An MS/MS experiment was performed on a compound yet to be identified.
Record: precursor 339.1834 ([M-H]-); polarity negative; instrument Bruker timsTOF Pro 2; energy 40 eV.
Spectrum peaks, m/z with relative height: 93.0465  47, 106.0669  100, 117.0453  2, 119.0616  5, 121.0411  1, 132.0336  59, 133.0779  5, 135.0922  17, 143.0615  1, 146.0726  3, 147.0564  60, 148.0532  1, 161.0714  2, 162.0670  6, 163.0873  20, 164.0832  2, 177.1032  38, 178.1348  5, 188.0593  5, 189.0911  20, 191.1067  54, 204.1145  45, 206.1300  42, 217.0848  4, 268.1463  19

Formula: C19H24N4O2
Smiles: Cc1ccc(NC(=O)CN(C)C(=O)c2cccnc2NC(C)C)cc1
